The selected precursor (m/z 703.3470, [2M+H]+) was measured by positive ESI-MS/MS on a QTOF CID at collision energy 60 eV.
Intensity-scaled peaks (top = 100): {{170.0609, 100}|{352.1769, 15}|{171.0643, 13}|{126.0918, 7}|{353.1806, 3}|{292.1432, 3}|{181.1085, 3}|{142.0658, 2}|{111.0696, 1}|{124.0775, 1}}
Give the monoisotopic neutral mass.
351.1695
Predicted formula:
C19H21N5O2
Q: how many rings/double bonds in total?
12
Connectivity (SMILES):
COC1CN(C(=O)c2ccc(C3(C#N)CC3)cc2)CC1c1cn(C)nn1
